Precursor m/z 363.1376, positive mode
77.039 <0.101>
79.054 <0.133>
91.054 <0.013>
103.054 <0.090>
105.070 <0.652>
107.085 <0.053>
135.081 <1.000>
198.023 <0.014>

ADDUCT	[M+H]+
NEUTRAL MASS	362.1300
FORMULA	C18H22N2O4S
DIAGNOSTIC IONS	77.039 = phenyl
SMILES	COc1ccc(C)cc1CN(C)C(=O)c1ccccc1NS(C)(=O)=O
NAME	2-methanesulfonamido-N-[(2-methoxy-5-methylphenyl)methyl]-N-methylbenzamide
INSTRUMENT	Bruker timsTOF Pro 2
COLLISION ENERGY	stepped 20/40/60 eV
CCS	175.1
